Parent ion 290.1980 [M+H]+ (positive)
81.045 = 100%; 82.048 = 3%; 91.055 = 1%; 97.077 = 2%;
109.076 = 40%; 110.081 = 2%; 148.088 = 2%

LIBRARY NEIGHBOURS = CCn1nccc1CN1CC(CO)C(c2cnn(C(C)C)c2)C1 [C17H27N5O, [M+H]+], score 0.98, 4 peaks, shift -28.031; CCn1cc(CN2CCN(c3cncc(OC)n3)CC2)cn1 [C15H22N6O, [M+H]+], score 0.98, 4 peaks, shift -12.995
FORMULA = C15H23N5O
FRAGMENTS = 109.076 C6H9N2+, 81.045 C4H5N2+
GROUPS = secondary amine, pyrazole
SMILES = CCn1cc(CNC2CCOC2c2cnn(C)c2C)cn1
INSTRUMENT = Bruker timsTOF Pro 2
COLLISION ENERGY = 60 eV
CCS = 170.9
